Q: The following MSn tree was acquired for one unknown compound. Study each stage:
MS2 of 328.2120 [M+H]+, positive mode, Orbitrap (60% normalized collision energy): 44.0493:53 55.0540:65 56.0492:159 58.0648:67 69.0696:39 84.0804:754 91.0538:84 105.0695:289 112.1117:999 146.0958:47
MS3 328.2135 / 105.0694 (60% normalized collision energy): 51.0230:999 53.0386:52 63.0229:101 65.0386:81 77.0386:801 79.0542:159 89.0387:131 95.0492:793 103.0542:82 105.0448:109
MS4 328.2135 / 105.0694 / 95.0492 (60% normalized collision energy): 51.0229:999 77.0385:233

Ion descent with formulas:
C18H26N5O+, minus C10H17N5O gives C8H9+
Q: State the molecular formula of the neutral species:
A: C18H25N5O
Q: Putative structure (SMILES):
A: CCN1CCCC(NC(=O)c2cn(CCc3ccccc3)nn2)C1
